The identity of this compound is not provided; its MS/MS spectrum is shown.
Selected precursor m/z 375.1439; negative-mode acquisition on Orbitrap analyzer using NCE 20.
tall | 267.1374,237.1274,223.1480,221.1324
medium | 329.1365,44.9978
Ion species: [M+HCOO]-
From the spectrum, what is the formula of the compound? C19H22O5
Which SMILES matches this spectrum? OC1C2C=C3C4CCC5CC4(CC5=C)C(C(=O)O)C3C1(C)C(=O)O2
Q: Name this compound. 13-Deoxy-Isogibberellic acid
Where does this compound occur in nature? Spinacia oleracea
